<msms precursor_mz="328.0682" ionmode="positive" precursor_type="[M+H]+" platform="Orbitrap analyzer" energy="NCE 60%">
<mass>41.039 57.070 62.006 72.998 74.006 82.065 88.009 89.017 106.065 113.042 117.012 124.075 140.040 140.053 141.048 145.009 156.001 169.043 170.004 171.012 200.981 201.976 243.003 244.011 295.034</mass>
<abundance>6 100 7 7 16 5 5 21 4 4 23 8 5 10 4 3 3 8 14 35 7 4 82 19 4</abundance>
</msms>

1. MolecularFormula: C14H15ClFN3OS
2. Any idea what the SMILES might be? CC(C)(C)C(=O)c1sc(Nc2ccc(F)c(Cl)c2)nc1N
